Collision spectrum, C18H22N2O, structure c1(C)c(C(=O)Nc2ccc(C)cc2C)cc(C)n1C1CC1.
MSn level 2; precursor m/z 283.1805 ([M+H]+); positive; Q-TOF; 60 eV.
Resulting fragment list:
big peaks [>30%]: m/z 77.039 [C6H5+]; 79.054 [C6H7+]; 91.055 [C7H7+]; 93.058 [C6H7N+]; 94.066 [C6H8N+]; 106.066 [C7H8N+]; 120.045 [C7H6NO+]; 120.082 [C8H10N+]; 121.053 [C7H7NO+]; 122.060 [C7H8NO+]; 162.092 [C10H12NO+]
mid-size peaks [5-30%]: m/z 92.050 [C6H6N+]; 103.055 [C8H7+]; 105.070 [C8H9+]; 118.066 [C8H8N+]; 119.073 [C8H9N+]
